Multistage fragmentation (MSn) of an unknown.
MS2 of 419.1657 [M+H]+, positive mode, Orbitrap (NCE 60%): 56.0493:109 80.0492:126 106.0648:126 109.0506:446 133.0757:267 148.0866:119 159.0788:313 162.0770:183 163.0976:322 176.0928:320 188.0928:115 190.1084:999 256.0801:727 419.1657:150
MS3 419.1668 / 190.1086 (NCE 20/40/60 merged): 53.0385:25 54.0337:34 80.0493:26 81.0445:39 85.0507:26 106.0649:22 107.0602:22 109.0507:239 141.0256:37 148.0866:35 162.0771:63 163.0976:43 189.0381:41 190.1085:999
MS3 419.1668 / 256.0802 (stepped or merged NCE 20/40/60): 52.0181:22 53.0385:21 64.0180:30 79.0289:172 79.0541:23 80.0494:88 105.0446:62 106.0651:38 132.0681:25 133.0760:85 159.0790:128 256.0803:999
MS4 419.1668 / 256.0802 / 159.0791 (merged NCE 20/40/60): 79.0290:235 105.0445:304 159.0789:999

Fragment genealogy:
C17H18F3N10+, minus C8H6F3N5 gives C9H12N5+
C17H18F3N10+, minus C7H9N5 gives C10H9F3N5+
- Write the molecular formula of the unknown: C17H17F3N10
- What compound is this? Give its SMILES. Cc1nc2ncnn2c(N2CCN(c3ccc4nnc(C(F)(F)F)n4n3)CC2)c1C
